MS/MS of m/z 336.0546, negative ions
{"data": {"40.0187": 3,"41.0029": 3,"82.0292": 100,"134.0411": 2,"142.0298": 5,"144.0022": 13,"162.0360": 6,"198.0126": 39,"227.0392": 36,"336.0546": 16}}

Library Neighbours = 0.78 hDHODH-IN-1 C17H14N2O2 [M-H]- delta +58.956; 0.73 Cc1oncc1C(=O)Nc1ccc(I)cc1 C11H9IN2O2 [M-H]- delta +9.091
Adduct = [M-H]-
Formula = C15H13ClFN3O3
Smiles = Cc1cc(C(=O)N2CC(C(=O)Nc3ccc(F)c(Cl)c3)C2)no1
Instrument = Orbitrap ID-X, MSn scans merged into one pseudo-MS2
Collision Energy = NCE 20/30/40/60 merged
